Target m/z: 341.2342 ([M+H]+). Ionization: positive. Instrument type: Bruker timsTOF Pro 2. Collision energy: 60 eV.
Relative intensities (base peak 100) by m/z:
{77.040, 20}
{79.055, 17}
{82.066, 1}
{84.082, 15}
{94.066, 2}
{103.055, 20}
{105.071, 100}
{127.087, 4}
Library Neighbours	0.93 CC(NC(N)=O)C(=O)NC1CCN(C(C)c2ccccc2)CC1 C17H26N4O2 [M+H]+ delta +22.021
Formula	C20H28N4O
Fragments	105.071 C8H9+, 103.055 C8H7+, 84.082 C5H10N+, 79.055 C6H7+, 77.040 C6H5+
Smiles	CC(c1ccccc1)N1CCC(NC(=O)NCCn2cccc2)CC1
